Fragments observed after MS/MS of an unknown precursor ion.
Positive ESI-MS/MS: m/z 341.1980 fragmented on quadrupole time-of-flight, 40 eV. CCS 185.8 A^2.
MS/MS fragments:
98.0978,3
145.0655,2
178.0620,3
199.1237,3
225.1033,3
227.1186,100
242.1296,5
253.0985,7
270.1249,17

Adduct [M+H]+ -> M = 341.1980 - 1.0073 = 340.1907 Da
Neutral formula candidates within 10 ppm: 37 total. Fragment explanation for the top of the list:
C11H26ClFN8O +1.5 ppm, 94%
C10H26FN8O2P +2.0 ppm, 96%
C19H24N4O2 +2.3 ppm, 98%
C9H22F2N10O2 +3.5 ppm, 96%
C11H28N6O4S +4.3 ppm, 94%
Coverage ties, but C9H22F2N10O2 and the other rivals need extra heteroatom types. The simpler C19H24N4O2 is right (+2.3 ppm; RDBE 10).
Going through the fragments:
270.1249 C15H16N3O2+, loss of pyrrolidine (C4H9N)
253.0985 C15H13N2O2+, loss of C4H12N2
242.1296 C14H16N3O+, loss of C5H9NO
227.1186 C14H15N2O+, loss of C5H10N2O
225.1033 C14H13N2O+, loss of C5H12N2O
199.1237 C13H15N2+, loss of C6H10N2O2
98.0978 C6H12N+, loss of C13H13N3O2
Give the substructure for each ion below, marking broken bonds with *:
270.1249 *CCN1CC2=C(C1=O)C(c1ccc(C)cc1)NC(=O)N2
98.0978 *CCN1CCCC1
Final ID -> Cc1ccc(C2NC(=O)NC3=C2C(=O)N(CCN2CCCC2)C3)cc1 | C19H24N4O2
